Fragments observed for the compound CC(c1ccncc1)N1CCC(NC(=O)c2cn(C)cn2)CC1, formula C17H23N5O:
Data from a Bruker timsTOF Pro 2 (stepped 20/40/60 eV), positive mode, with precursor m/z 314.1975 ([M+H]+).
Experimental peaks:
strong (>30%): 106.0661 189.1395 314.1983
medium (5-30%): 109.0407 178.0984
weak (<5%): 77.0398 80.0510 84.0818 108.0566 192.1141 209.1404 235.1565
